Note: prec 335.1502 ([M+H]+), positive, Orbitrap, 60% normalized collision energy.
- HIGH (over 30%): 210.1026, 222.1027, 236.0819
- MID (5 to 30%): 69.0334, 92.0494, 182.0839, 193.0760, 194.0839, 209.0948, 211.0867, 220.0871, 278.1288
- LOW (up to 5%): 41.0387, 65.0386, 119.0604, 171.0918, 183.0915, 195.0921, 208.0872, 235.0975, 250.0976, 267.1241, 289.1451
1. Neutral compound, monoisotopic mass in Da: 334.1430
2. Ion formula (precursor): C19H19N4O2+
3. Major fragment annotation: 236.0819 C14H10N3O+; 222.1027 C14H12N3+; 220.0871 C14H10N3+; 210.1026 C13H12N3+; 194.0839 C13H10N2+; 182.0839 C12H10N2+; 92.0494 C6H6N+; 69.0334 C4H5O+
4. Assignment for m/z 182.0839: C12H10N2+
5. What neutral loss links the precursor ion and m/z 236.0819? C5H9NO
6. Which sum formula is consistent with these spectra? C19H18N4O2
7. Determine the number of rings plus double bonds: 13
8. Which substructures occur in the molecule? amide, benzene ring, imidazole
9. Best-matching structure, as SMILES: O=C(CNC(=O)C1CC1)Nc1ccc(-n2cnc3ccccc32)cc1
